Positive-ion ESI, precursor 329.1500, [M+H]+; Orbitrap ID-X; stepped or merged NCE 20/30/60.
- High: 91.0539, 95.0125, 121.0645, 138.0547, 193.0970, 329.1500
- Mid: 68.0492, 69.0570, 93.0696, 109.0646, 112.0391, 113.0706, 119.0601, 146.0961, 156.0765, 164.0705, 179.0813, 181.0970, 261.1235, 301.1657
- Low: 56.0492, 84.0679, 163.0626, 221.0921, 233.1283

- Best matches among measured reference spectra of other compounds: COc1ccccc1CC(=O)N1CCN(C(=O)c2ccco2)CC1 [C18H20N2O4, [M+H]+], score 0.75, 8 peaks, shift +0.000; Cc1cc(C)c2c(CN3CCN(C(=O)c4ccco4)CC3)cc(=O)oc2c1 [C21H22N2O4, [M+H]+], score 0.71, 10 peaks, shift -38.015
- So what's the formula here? C18H20N2O4
- Compound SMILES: Cc1ccccc1OCC(=O)N1CCN(C(=O)c2ccco2)CC1
